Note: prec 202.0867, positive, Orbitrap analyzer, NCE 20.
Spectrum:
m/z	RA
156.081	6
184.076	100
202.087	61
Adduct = [M+H]+
Neutral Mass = 201.0790
Formula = C12H11NO2
Fragments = 184.076 C12H10NO+, 156.081 C11H10N+
Neutral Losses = H2O (water) to 184.076; CH2O2 (formic acid (or H2O + CO)) to 156.081
Groups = carboxylic acid; benzene ring; pyridine
Smiles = O=C(O)CCc1ccc2ccccc2n1
Name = 2-quinolinepropanoic acid
